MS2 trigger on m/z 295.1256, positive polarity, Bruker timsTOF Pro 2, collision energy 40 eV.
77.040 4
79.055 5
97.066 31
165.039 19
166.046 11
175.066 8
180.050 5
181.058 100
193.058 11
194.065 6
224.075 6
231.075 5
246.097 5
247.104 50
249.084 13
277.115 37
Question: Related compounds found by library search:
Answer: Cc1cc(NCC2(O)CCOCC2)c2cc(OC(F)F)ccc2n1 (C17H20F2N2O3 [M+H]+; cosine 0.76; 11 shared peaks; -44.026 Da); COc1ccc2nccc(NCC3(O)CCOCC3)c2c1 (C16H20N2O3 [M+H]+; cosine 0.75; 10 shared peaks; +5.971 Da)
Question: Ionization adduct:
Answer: [M+H]+
Question: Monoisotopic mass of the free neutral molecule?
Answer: 294.1180
Question: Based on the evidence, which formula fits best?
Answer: C15H16F2N2O2
Question: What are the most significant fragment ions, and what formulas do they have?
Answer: 277.115 C15H15F2N2O+; 247.104 C14H13F2N2+; 181.058 C9H7F2N2+
Question: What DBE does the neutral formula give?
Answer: 8
Question: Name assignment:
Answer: 4-{[(5,8-difluoroquinolin-4-yl)amino]methyl}oxan-4-ol
Question: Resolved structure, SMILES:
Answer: OC1(CNc2ccnc3c(F)ccc(F)c23)CCOCC1
